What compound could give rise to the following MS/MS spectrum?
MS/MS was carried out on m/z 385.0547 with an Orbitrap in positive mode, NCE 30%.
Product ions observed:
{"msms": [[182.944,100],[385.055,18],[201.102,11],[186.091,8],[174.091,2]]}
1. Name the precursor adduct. [M+H]+
2. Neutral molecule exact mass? 384.0473
3. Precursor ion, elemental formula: C19H18BrN2O2+
4. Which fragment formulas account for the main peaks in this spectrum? 201.102 C12H13N2O+, 186.091 C12H12NO+, 182.944 C7H4BrO+
5. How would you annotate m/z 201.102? C12H13N2O+
6. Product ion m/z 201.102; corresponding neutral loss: C7H5BrO
7. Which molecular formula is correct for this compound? C19H17BrN2O2
8. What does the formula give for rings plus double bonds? 12
9. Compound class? Benzenoids / Benzene and substituted derivatives
10. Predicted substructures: amide, lactam, benzene ring, pyrrolidine, aryl bromide
11. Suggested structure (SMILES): CN1C(=O)C2(CCN(C(=O)c3cccc(Br)c3)C2)c2ccccc21
